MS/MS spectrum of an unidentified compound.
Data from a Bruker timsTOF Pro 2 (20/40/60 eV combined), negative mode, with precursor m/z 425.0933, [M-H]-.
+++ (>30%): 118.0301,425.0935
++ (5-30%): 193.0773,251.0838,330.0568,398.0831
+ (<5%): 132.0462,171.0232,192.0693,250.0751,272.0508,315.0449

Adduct [M-H]- -> M = 425.0933 + 1.0073 = 426.1006 Da
Elemental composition C20H18N4O5S (+1.8 ppm, RDBE 14), picked from 278 formulas within 10 ppm.
Fragment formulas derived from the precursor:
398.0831 C19H16N3O5S-, loss of hydrogen cyanide (CHN)
330.0568 C15H12N3O4S-, loss of C5H5NO
251.0838 C15H11N2O2-, loss of C5H6N2O3S
118.0301 C7H4NO-, loss of C13H13N3O4S
These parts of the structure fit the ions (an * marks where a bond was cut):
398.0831 *c1ccc(OCC(=O)Nc2ccc(S(=O)(=O)Nc3onc(C)c3C)cc2)cc1
330.0568 *NS(=O)(=O)c1ccc(NC(=O)COc2ccc(C#N)cc2)cc1
251.0838 *c1ccc(NC(=O)COc2ccc(C#N)cc2)cc1
118.0301 *Oc1ccc(C#N)cc1
ID: Cc1noc(NS(=O)(=O)c2ccc(NC(=O)COc3ccc(C#N)cc3)cc2)c1C  FORMULA: C20H18N4O5S
